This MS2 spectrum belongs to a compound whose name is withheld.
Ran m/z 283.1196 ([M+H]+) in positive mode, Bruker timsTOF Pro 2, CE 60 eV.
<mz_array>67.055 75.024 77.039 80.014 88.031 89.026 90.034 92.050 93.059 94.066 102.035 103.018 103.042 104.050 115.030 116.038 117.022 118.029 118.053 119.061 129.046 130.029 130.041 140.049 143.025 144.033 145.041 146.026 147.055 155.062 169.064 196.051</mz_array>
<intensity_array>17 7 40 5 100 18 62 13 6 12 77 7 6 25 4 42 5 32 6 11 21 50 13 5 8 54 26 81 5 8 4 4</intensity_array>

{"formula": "C15H14N4O2", "smiles": "N#CC1(c2nc(-c3ccc(C(N)=O)cc3)no2)CCCC1"}
